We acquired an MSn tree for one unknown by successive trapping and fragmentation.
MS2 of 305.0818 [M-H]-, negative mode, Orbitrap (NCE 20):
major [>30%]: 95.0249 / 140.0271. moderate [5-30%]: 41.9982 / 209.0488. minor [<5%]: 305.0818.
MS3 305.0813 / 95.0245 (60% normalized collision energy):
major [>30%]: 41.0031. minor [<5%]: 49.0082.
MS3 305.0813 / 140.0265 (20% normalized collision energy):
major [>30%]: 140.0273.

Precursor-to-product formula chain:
C14H14ClN4O2-, minus C10H11ClN2O gives C4H3N2O-
C14H14ClN4O2-, minus C7H7N3O2 gives C7H7ClN-
Q: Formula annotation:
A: C14H15ClN4O2
Q: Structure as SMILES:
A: Cc1c(Cl)cccc1NC(=O)NCCn1ncccc1=O
